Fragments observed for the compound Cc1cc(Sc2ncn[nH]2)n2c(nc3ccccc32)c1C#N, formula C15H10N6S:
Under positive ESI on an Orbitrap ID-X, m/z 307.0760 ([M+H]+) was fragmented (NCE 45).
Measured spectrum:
mz,intensity,formula
195.0792,23,
207.0792,8,C13H9N3+
222.0903,50,
239.0514,100,C13H9N3S+
247.0856,2,
248.0932,67,
251.0512,2,
252.0591,6,
307.0763,43,C15H11N6S+
